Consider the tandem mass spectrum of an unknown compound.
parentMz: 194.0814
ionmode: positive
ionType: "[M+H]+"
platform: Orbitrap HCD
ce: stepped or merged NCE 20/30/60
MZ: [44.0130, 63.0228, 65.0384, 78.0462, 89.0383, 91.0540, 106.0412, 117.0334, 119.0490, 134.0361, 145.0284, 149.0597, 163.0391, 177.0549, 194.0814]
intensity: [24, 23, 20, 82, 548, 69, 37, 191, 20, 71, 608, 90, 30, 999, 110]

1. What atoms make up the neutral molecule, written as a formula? C10H11NO3
2. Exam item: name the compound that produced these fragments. Ferulamide
3. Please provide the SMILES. COc1cc(C=CC(N)=O)ccc1O
